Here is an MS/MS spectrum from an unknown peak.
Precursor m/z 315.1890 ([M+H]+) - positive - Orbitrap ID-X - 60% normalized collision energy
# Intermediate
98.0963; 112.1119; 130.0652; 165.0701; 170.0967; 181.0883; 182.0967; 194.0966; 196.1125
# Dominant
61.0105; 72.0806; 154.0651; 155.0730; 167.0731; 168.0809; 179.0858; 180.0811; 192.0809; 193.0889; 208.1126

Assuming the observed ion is [M+H]+, M is 315.1890 - 1.0073 = 314.1817 Da.
Mass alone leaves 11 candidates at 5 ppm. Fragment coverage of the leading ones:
C19H26N2S +0.2 ppm, 96%
C9H24F2N8S +1.4 ppm, 67%
C16H27FN2OS -3.5 ppm, 17%
Highest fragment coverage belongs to C19H26N2S, which deviates by +0.2 ppm and has RDBE 8.
Fragment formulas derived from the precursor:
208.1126 C15H14N+, loss of C4H13NS
193.0889 C14H11N+, loss of C5H16NS
180.0811 C13H10N+, loss of C6H17NS
167.0731 C12H9N+, loss of C7H18NS
154.0651 C11H8N+, loss of C8H19NS
Suggested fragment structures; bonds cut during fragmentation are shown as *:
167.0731 *CC1c2cccc3[nH]cc(c23)CC1*
154.0651 *C1Cc2c[nH]c3cccc(c23)C1*
Classification: Organoheterocyclic compounds > Quinolines and derivatives > Indoloquinolines
Our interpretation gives pergolide (C19H26N2S): CCCN1CC(CSC)CC2c3cccc4[nH]cc(c34)CC21
